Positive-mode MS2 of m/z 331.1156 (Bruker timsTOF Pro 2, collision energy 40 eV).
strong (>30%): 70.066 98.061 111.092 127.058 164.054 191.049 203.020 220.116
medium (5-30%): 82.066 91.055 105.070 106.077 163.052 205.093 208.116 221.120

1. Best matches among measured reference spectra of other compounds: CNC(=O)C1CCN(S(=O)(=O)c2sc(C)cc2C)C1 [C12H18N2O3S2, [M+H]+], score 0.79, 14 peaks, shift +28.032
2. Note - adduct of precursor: [M+H]+
3. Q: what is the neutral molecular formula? C14H22N2O3S2
4. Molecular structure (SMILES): CNC(=O)C1CCN(S(=O)(=O)c2ccc(C(C)(C)C)s2)C1
